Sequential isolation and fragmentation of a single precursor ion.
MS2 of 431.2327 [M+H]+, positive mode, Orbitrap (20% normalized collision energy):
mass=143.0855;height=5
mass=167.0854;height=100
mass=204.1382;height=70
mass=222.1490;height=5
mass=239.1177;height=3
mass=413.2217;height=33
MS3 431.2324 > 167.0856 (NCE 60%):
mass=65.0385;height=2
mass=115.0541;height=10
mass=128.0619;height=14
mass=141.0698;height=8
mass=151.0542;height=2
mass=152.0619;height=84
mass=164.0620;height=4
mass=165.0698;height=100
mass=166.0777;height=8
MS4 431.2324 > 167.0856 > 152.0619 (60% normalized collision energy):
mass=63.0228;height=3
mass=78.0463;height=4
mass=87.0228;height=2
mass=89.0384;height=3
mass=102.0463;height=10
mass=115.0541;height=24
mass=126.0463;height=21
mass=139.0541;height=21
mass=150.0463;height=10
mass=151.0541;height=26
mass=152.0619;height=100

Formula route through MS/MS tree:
C27H31N2O3+ -(C14H20N2O3)-> C13H11+ -(CH3)-> C12H8+
FORMULA	C27H30N2O3
SMILES	O=C(NCC(O)(c1ccccc1)C1CCOCC1)NC(c1ccccc1)c1ccccc1
